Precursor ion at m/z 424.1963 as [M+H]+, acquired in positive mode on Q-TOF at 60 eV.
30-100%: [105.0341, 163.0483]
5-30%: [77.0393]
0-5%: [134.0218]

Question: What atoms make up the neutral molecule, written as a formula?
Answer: C20H24F3N5O2
Question: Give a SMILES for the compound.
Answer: CN(Cc1cn(C)nc1C(F)(F)F)C(=O)NC1CCCN(C(=O)c2ccccc2)C1
Question: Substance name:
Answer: 1-(1-benzoylpiperidin-3-yl)-3-methyl-3-{[1-methyl-3-(trifluoromethyl)-1H-pyrazol-4-yl]methyl}urea
